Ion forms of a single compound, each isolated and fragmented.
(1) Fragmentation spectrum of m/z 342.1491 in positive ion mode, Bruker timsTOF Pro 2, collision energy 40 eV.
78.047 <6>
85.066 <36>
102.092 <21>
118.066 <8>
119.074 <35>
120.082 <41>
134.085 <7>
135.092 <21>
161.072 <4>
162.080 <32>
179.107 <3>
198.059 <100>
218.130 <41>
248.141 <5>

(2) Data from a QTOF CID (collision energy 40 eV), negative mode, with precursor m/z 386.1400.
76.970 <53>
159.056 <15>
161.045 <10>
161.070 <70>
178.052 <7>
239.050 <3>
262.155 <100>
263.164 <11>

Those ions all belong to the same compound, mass 341.1418 from 342.1491 as [M+H]+; 341.1418 from 386.1400 as [M+HCOO]-.
Proposed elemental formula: C15H23N3O4S. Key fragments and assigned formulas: from the [M+H]+ precursor, 218.130 C12H16N3O+, 198.059 C9H12NO2S+, 120.082 C8H10N+, 119.074 C8H9N+, 85.066 C5H9O+. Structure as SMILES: CN(c1cccc(CNC(=O)NC2(C)CCOC2)c1)S(C)(=O)=O.
